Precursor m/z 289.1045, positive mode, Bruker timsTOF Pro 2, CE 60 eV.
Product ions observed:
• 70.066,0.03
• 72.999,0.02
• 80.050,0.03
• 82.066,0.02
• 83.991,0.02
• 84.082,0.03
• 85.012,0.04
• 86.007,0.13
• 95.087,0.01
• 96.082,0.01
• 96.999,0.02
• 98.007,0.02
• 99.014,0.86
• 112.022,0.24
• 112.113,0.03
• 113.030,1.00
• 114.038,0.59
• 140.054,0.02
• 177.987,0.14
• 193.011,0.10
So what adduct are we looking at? [M+H]+. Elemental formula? C12H20N2O2S2. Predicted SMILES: CCc1ncc(S(=O)(=O)N2CCCCC(C)C2)s1. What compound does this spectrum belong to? 1-[(2-ethyl-1,3-thiazol-5-yl)sulfonyl]-3-methylazepane.
